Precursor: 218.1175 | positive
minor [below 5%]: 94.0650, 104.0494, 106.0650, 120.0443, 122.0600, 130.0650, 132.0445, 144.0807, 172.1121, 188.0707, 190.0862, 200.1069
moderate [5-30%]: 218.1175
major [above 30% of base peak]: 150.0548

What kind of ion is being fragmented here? [M+H]+
What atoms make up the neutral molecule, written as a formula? C13H15NO2
What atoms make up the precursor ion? C13H16NO2+
In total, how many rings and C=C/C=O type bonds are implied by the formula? 7
Structural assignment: O=C(O)C1(c2cccnc2)CC2(CCC2)C1
Instrument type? Orbitrap ID-X
CE: NCE 45
